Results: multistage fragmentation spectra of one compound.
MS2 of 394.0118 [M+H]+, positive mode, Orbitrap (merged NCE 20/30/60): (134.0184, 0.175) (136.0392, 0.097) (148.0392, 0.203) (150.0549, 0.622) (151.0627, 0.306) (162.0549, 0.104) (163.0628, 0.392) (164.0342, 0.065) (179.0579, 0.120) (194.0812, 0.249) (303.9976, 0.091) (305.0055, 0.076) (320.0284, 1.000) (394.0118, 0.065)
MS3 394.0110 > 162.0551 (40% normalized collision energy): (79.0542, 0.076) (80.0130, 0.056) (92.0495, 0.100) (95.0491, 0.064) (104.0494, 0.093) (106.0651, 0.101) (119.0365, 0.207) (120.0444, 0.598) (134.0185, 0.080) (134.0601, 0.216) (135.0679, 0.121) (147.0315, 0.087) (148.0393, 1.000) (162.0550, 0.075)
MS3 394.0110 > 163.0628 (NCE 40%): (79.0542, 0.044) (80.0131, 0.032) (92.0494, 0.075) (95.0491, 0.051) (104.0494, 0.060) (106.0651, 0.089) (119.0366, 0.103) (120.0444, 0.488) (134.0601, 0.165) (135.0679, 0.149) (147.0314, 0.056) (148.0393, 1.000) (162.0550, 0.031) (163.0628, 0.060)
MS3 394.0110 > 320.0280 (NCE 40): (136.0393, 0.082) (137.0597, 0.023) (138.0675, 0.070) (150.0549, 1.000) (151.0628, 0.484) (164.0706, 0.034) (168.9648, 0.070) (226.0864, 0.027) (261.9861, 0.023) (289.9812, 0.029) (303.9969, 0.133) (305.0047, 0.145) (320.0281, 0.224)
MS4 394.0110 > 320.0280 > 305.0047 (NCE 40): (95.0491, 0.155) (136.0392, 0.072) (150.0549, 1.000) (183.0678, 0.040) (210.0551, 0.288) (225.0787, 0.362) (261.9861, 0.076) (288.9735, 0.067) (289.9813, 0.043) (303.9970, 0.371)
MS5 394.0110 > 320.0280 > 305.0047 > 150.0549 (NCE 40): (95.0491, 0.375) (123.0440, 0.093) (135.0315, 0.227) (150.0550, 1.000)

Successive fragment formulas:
C17H17BrNO3S+ -(C8H9BrOS)-> C9H8NO2+
C17H17BrNO3S+ -(C8H8BrOS)-> C9H9NO2+
C17H17BrNO3S+ -(C2H2OS)-> C15H15BrNO2+ -(CH3)-> C14H12BrNO2+ -(C6H4Br)-> C8H8NO2+
1. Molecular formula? C17H16BrNO3S
2. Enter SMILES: c1cc(OC)cc(OC)c1N1C(=O)CSC1c1cccc(Br)c1
